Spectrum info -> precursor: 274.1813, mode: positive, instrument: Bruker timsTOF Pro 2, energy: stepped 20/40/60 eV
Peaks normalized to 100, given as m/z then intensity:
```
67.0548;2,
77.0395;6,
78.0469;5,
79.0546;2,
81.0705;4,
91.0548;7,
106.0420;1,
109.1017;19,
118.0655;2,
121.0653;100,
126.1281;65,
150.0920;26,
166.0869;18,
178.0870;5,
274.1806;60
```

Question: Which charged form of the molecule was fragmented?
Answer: [M+H-H2O]+
Question: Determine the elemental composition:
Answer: C17H25NO3
Question: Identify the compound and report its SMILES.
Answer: COc1ccc(CC(=O)NCC2(O)CCCCCC2)cc1
